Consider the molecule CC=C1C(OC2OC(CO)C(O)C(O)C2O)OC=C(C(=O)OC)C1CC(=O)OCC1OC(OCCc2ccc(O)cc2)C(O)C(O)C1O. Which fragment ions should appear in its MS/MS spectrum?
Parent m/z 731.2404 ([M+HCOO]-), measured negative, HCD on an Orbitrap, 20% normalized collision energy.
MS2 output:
523.1802:999 453.1386:447 299.1125:318 421.1490:259 685.2319:185 223.0606:167 179.0558:103 89.0242:78 101.0242:62 119.0348:50 161.0453:31 403.1236:28 113.0242:22 385.1122:21
